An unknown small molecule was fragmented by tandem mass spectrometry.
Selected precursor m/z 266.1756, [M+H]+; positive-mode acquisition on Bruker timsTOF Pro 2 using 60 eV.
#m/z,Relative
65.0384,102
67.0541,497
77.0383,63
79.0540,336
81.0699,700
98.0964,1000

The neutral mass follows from [M+H]+ as 266.1756 - 1.0073 = 265.1683 Da.
Q: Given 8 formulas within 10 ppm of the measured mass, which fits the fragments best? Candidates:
C8H23N7OS -0.6 ppm, 81%
C15H23NO3 +2.0 ppm, 100%
C13H25F2NS +2.8 ppm, 81%
C9H24N5O2P +5.9 ppm, 81%
C13H20FN5 -7.4 ppm, 100%
C13H20FN5 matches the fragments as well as C15H23NO3; still, the formula is C15H23NO3 (+2.0 ppm, RDBE 5).
Subformula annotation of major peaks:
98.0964 C6H12N+, loss of C9H12O3
81.0699 C6H9+, loss of C9H15NO3
79.0540 C6H7+, loss of C9H17NO3
77.0383 C6H5+, loss of C9H19NO3
67.0541 C5H7+, loss of C10H17NO3
65.0384 C5H5+, loss of C10H19NO3
Matched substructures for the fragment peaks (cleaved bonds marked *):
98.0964 *NC1(*)CCCCC1
81.0699 *CC1C=CCC1
79.0540 *CC1C=CCC1
67.0541 *C1C=CCC1
Note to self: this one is COC(=O)C1(NC(=O)CC2C=CCC2)CCCCC1, C15H23NO3.
